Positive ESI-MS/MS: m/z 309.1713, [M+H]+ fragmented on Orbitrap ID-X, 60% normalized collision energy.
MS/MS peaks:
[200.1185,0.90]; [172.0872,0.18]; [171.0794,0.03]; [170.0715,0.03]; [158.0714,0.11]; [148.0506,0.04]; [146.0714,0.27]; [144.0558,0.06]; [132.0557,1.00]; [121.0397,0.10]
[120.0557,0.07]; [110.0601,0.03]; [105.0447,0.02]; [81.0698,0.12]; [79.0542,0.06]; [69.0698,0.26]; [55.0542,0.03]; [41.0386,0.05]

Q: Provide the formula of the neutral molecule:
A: C18H20N4O
Q: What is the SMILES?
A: Cc1cccnc1OCC1CCN(c2cccc(C#N)n2)CC1
